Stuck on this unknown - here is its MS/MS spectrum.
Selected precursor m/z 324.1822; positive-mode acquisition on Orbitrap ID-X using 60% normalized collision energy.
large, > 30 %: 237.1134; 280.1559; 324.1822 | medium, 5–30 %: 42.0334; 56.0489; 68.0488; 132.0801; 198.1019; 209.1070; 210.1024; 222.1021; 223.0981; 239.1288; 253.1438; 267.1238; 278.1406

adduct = [M+H]+
formula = C18H21N5O
smiles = Cc1ccc(-n2nc3c(N4CCOCC4)nnc(C)c3c2C)cc1
